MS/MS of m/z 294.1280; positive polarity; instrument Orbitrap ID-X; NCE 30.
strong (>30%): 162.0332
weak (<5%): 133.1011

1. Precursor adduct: [M+H]+
2. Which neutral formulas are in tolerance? C9H14F3N7O (-1.6 ppm), C11H17F6NO (-2.4 ppm), C14H19N3O2S (+3.2 ppm), C13H21ClFNO3 (+4.5 ppm); 13 CHNOPSFCl formulas within 5 ppm
3. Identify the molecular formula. C14H19N3O2S
4. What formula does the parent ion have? C14H20N3O2S+
5. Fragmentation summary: 162.0332 C4H8N3O2S+; 133.1011 C10H13+
6. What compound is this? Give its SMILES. Cc1cc(C)cc(C(C)NS(=O)(=O)c2cn(C)cn2)c1
